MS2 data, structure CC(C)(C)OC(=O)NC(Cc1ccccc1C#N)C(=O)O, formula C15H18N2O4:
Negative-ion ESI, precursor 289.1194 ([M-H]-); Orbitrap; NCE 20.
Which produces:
<peaks>
41.9980 [3%] "CNO-"
128.0499 [6%] "C9H6N-"
172.0395 [100%] "C10H6NO2-"
215.0454 [26%] "C11H7N2O3-"
</peaks>
